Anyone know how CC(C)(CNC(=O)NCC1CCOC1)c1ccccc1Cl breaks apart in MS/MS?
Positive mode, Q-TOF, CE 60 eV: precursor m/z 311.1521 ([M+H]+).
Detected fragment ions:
67.0542 <0.15>[C5H7+] 85.0643 <0.05>[C5H9O+] 89.0389 <0.14> 99.0012 <0.03> 102.0920 <0.08>[C5H12NO+] 103.0553 <0.07>[C8H7+] 110.9971 <0.02> 111.0007 <0.08>[C6H4Cl+] 125.0155 <1.00>[C7H6Cl+] 138.9951 <0.08>
Ion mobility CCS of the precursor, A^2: 166.2
